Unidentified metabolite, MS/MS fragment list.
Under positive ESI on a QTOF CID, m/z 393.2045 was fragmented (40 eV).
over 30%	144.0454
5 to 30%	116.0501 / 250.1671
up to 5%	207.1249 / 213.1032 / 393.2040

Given [M+H]+, one obtains M = 393.2045 - 1.0073 = 392.1972 Da.
10 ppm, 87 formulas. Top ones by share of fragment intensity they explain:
C18H25FN6O3 0.0 ppm, 100%
C16H27F3N6S +0.6 ppm, 100%
C19H29N4O3P -1.3 ppm, 100%
C20H29ClN4O2 -1.7 ppm, 100%
C21H24N6O2 +2.9 ppm, 100%
Equal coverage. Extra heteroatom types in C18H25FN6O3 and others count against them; C21H24N6O2 stands (+2.9 ppm, RDBE 13).
Here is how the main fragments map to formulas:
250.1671 C12H20N5O+, loss of C9H5NO
144.0454 C9H6NO+, loss of C12H19N5O
116.0501 C8H6N+, loss of C13H19N5O2
Substructures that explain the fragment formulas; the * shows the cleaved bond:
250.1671 *N1CCN(c2cc(N3CCOCC3)ncn2)CC1
144.0454 *C(=O)c1ccc2cc[nH]c2c1
116.0501 *c1ccc2cc[nH]c2c1
The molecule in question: 6-{4-[6-(morpholin-4-yl)pyrimidin-4-yl]piperazine-1-carbonyl}-1H-indole (C21H24N6O2), SMILES O=C(c1ccc2cc[nH]c2c1)N1CCN(c2cc(N3CCOCC3)ncn2)CC1.
